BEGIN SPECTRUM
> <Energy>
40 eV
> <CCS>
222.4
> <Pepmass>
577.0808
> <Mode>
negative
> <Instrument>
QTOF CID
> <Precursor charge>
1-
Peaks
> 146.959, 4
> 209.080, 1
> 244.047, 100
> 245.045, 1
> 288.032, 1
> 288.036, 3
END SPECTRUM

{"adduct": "[2M-H]-", "formula": "C11H15NO4S2", "fragments": "288.036 C11H14NO4S2-, 244.047 C10H14NO2S2-, 146.959 C4H3O2S2-", "rdbe": "5", "smiles": "CC1(C)CCN(S(=O)(=O)c2csc(C(=O)O)c2)C1"}
